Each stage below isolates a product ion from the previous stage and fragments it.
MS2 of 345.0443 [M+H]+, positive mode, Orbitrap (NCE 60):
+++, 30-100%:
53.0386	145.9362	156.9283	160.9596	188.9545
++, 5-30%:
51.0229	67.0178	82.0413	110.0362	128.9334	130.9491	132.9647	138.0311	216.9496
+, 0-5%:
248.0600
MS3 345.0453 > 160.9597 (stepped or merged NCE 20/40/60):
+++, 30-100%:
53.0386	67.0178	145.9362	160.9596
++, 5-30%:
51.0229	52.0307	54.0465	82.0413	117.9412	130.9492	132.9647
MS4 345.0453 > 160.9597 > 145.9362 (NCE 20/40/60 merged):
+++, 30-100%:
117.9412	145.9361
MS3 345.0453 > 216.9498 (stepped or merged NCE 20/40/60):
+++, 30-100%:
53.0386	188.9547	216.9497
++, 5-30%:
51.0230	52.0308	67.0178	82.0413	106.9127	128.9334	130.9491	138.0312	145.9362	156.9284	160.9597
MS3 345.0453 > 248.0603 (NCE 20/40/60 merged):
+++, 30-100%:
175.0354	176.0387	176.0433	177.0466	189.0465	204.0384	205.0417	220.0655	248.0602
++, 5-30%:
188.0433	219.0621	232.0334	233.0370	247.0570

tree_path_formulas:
C13H18BrN2O4+ -(C8H12N2O3)-> C5H6BrO+ -(CH3)-> C4H3BrO+
C13H18BrN2O4+ -(C6H12N2O)-> C7H6BrO3+
So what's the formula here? C13H17BrN2O4. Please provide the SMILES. COC(=O)c1cc(Br)oc1CN1CCN(C(C)=O)CC1.
